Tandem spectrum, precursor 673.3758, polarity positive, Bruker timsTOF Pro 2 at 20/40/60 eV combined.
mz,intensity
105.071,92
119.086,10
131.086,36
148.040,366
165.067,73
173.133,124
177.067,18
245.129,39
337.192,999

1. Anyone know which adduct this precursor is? [2M+H]+
2. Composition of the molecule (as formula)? C21H24N2O2
3. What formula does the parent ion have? C42H49N4O4+
4. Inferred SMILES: Cc1ccc(C2C(C)CCCN2C(=O)c2cccc(C(N)=O)c2)cc1
5. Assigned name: 3-[3-methyl-2-(4-methylphenyl)piperidine-1-carbonyl]benzamide
